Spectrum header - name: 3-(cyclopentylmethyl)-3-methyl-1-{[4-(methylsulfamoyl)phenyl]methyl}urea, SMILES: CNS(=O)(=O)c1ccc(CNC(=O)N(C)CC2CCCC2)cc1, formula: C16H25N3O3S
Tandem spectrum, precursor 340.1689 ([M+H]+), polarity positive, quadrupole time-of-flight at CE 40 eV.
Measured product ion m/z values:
High (above 30% of base peak): 83.086 [C6H11+], 120.081 [C8H10N+]
Mid (5-30%): 106.066 [C7H8N+], 114.129 [C7H16N+], 122.061 [C7H8NO+], 140.107 [C8H14NO+], 163.087 [C9H11N2O+], 179.081, 245.165 [C15H21N2O+], 261.160
Low (below 5%): 89.039 [C7H5+], 91.055 [C7H7+]
